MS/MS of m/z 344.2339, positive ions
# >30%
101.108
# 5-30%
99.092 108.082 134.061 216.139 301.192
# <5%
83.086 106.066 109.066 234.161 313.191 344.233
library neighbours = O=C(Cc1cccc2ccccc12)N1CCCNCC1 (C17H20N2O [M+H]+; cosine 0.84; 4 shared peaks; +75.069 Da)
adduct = [M+H]+
formula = C20H29N3O2
smiles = CN1CCN(C(=O)Cc2cccc(NC(=O)CC3CCCC3)c2)CC1
instrument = Bruker timsTOF Pro 2
collision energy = 40 eV
ccs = 184.4
